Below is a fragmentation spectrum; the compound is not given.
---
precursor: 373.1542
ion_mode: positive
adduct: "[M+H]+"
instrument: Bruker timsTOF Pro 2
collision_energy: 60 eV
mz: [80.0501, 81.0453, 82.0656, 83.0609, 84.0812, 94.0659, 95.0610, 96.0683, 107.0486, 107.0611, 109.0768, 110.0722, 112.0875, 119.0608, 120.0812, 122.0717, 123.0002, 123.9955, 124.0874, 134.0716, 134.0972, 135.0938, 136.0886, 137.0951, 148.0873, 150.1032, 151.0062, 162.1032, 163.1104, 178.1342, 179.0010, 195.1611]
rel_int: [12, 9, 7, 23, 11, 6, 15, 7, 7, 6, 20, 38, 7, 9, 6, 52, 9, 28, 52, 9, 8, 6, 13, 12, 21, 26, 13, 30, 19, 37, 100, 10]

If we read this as [M+H]+, the neutral should be 373.1542 - 1.0073 = 372.1469 Da.
97 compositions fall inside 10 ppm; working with C18H21ClN6O (+1.0 ppm; RDBE 11).
Working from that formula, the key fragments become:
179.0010 C8H4ClN2O+, loss of C10H18N4
178.1342 C10H16N3+, loss of C8H6ClN3O
162.1032 C9H12N3+, loss of C9H10ClN3O
150.1032 C8H12N3+, loss of C10H10ClN3O
124.0874 C6H10N3+, loss of C12H12ClN3O
122.0717 C6H8N3+, loss of C12H14ClN3O
110.0722 C5H8N3+, loss of C13H14ClN3O
Annotation: c1(C(=O)NC2CCCN(c3cc(C)nn3C)C2)n[nH]c2ccc(Cl)cc12, C18H21ClN6O
